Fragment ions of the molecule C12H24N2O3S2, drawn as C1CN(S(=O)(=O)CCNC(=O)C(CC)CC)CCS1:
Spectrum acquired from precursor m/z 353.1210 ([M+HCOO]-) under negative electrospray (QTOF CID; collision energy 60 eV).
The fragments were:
strong (>30%): 63.9618 64.9699 102.0383 114.0924 120.0117 140.1080 166.0004
medium (5-30%): 105.9961
weak (<5%): 206.0851
